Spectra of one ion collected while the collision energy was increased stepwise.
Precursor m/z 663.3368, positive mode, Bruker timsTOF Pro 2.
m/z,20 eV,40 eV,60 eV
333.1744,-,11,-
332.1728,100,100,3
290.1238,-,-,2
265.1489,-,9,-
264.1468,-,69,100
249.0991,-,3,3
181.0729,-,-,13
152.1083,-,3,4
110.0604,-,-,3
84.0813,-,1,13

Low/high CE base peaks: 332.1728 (C16H22N5O3+) / 264.1468 (C12H18N5O2+).
- Adduct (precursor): [2M+H]+
- Label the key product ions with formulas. 332.1728 C16H22N5O3+; 264.1468 C12H18N5O2+; 181.0729 C7H9N4O2+; 84.0813 C5H10N+
- Provide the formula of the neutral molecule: C16H21N5O3
- SMILES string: Cn1c(NC2CCN(C(=O)C3CC3)CC2)c(C#N)c(=O)n(C)c1=O
